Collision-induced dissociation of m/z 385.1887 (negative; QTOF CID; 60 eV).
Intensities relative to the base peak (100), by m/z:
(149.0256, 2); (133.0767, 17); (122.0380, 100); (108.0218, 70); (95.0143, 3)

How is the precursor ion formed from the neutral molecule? [M-H]-. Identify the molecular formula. C20H26N4O4. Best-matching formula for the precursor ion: C20H25N4O4-. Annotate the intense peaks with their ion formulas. 133.0767 C8H9N2-, 108.0218 C4H2N3O-. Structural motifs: amide, phenol, benzene ring, pyrazole. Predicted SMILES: CC(C)NC(=O)c1cnn2c1CC(CNC(=O)COc1ccc(O)cc1)CC2.
